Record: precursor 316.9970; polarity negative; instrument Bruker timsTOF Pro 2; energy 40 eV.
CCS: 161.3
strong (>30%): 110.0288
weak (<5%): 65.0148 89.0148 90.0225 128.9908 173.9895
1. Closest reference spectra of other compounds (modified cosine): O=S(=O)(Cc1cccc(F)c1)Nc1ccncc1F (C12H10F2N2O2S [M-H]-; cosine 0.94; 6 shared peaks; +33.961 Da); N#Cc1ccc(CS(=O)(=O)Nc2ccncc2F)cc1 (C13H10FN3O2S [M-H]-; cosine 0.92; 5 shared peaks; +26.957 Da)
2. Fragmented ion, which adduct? [M-H]-
3. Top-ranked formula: C12H9ClF2N2O2S
4. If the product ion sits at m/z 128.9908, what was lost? C6H5FN2O2S
5. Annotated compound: 1-(3-chloro-4-fluorophenyl)-N-(3-fluoropyridin-4-yl)methanesulfonamide
6. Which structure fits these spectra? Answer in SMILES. c1cc(NS(=O)(=O)Cc2ccc(F)c(Cl)c2)c(F)cn1
